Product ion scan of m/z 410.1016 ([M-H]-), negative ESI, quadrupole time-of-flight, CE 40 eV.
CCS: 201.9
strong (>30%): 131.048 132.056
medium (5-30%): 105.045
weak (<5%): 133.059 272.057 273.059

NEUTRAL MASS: 411.1098
PRECURSOR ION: C20H17ClN5O3-
FRAGMENTS: 132.056 C7H6N3-, 131.048 C9H7O-
FORMULA: C20H18ClN5O3
RDBE: 14
SMILES: O=C(O)c1n[nH]c2ccc(NCc3ccc(OCCn4ccnc4)c(Cl)c3)cc12
